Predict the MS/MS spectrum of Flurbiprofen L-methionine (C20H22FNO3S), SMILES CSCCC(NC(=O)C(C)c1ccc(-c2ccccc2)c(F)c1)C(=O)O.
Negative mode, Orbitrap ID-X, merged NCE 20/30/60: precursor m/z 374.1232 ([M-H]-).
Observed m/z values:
46.9955,57% "CH3S-"
100.0398,3% "C4H6NO2-"
148.0429,100% "C5H10NO2S-"
199.0920,35% "C14H12F-"
330.1317,2% "C19H21FNOS-"
374.1210,33% "C20H21FNO3S-"
